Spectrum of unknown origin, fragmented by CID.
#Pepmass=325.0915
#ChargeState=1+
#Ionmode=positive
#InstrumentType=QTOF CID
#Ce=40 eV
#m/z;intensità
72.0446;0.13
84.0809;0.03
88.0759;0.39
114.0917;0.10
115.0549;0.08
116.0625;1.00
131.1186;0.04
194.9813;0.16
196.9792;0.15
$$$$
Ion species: [M+H]+. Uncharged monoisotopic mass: 324.0837. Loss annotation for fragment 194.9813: C6H14N2O. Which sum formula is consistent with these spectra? C15H21BrN2O. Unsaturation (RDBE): 6. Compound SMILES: CC(CC(=O)N(C)C)NC1CCc2c(Br)cccc21.
